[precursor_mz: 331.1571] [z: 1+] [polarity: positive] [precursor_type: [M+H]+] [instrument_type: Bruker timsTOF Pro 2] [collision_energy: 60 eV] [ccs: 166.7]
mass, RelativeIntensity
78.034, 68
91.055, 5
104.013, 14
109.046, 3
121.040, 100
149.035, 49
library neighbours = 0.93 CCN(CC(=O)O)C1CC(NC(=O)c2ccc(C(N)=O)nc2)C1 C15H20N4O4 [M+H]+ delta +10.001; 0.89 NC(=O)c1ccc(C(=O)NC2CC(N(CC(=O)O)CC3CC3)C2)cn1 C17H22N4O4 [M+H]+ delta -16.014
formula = C17H19FN4O2
diagnostic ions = 109.046 = fluorobenzyl
groups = amide, tertiary amine, benzene ring, pyridine, aryl fluoride
smiles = CN(C)Cc1ccc(CNC(=O)c2ccc(C(N)=O)nc2)cc1F
